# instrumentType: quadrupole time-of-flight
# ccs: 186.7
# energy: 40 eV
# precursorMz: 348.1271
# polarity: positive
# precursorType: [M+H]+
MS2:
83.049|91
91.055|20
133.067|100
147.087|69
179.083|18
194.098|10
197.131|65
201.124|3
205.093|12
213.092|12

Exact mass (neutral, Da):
347.1191
Which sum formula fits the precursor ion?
C18H22NO4S+
Give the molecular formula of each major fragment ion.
91.055 C7H7+
Can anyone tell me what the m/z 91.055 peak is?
C7H7+
Which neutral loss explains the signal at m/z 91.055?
C11H15NO4S
Are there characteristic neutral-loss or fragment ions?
91.055 = benzyl/tropylium
What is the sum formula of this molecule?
C18H21NO4S
Unsaturation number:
9
Can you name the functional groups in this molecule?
methoxy; sulfonamide; benzene ring
Identify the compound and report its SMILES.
COc1ccc(C)cc1S(=O)(=O)NCC1CCOc2ccccc21
